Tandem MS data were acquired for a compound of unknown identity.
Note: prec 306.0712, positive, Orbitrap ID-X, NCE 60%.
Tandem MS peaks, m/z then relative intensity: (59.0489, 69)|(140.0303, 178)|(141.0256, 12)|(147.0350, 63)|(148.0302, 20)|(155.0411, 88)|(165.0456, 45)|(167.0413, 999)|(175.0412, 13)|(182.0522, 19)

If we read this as [M+H]+, the neutral should be 306.0712 - 1.0073 = 305.0639 Da.
25 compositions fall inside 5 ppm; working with C11H13F2N3O3S (-2.1 ppm; RDBE 6).
Reading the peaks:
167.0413 C8H5F2N2+, loss of C3H9NO3S
155.0411 C7H5F2N2+, loss of C4H9NO3S
147.0350 C8H4FN2+, loss of C3H10FNO3S
59.0489 C3H7O+, loss of C8H7F2N3O2S
Conclusion: N-[(4,5-difluoro-1H-1,3-benzodiazol-2-yl)methyl]-2-methoxyethane-1-sulfonamide, C11H13F2N3O3S, COCCS(=O)(=O)NCc1nc2c(F)c(F)ccc2[nH]1.
